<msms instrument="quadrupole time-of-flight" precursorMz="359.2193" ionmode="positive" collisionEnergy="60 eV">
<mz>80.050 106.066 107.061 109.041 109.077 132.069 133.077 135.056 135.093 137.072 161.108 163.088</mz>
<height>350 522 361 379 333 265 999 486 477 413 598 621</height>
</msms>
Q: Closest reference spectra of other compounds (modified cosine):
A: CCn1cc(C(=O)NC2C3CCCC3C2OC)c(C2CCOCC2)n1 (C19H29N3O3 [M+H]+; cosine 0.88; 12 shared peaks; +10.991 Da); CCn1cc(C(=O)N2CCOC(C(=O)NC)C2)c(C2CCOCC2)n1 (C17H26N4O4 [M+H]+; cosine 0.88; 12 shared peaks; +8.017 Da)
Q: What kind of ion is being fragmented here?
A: [M+H]+
Q: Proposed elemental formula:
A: C18H26N6O2
Q: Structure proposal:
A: n1c(C2CCOCC2)c(C(=O)N2CCCC(n3ccnn3)C2)cn1CC
